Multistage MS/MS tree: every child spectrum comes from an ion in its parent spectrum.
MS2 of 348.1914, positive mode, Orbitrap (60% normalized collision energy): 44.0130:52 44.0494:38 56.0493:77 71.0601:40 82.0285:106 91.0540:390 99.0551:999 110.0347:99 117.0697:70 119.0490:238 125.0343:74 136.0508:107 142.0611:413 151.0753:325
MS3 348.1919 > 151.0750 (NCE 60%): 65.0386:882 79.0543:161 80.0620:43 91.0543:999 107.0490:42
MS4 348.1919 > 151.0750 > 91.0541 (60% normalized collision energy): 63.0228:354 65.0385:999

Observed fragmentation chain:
C18H26N3O4+ -(C9H15N3O2)-> C9H11O2+ -(C2H4O2)-> C7H7+
Adduct	[M+H]+
Formula	C18H25N3O4
Smiles	CCCCOc1ccc(C(C)NC(=O)c2cc(=O)[nH]n2C)cc1OC
